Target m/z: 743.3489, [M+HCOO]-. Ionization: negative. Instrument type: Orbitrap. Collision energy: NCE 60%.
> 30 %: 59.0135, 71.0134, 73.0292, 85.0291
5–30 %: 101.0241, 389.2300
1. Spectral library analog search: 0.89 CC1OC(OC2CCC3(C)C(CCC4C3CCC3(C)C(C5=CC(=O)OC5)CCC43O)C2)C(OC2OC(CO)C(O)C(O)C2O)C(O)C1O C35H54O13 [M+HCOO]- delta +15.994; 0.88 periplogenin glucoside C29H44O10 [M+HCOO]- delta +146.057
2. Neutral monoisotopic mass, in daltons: 698.3514
3. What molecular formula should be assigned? C35H54O14
4. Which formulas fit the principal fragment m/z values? 85.0291 C4H5O2-; 71.0134 C3H3O2-; 59.0135 C2H3O2-
5. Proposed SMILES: OC1C(OC2C(C)OC(OC3CCC4(CO)C(CCC5C4CCC4(C)C(C6=CC(=O)OC6)CCC54O)C3)C(O)C2O)OC(CO)C(O)C1O
6. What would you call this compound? Antiaroside b
7. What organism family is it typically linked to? Brassicaceae
